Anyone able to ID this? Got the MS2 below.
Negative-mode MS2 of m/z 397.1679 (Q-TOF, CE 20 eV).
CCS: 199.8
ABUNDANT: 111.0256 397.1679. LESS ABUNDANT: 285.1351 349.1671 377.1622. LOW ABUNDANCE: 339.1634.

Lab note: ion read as [M-H]-, so M = 397.1679 + 1.0073 = 398.1752 Da.
Taking C21H23FN4O3 from the 106 candidates at 10 ppm (-0.6 ppm error, RDBE 12).
Identify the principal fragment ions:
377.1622 C21H21N4O3-, loss of hydrogen fluoride (FH)
349.1671 C20H21N4O2-, loss of CHFO
285.1351 C15H17N4O2-, loss of C6H5FO
111.0256 C6H4FO-, loss of C15H18N4O2
Fragment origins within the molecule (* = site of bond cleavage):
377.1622 *c1ccccc1OCC(=O)Nc1ncnc2c1c(C)c(C)n2CC1CCCO1
285.1351 *CC(=O)Nc1ncnc2c1c(C)c(C)n2CC1CCCO1
111.0256 *Oc1ccccc1F
Correct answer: Cc1c(C)n(CC2CCCO2)c2ncnc(NC(=O)COc3ccccc3F)c12 with formula C21H23FN4O3
